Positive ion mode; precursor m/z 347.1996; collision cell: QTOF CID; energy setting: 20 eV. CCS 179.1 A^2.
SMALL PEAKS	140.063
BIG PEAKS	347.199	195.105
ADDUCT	[M+H]+
FORMULA	C17H23FN6O
SMILES	C1CN(CC2CCOC2c2ccnn2C)CCN1c1ncc(F)cn1
